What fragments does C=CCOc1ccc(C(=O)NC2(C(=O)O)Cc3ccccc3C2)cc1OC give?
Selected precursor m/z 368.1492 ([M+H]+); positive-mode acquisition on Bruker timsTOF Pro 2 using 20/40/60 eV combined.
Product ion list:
strong (>30%): 191.071 [C11H11O3+]
medium (5-30%): 103.055 [C8H7+] 122.037 [C7H6O2+] 135.081 [C9H11O+] 151.040 [C8H7O3+]
weak (<5%): 91.055 [C7H7+] 121.029 [C7H5O2+] 131.050 [C9H7O+] 149.024 [C8H5O3+] 159.045 [C10H7O2+] 163.076 [C10H11O2+]
Collision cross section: 281.3
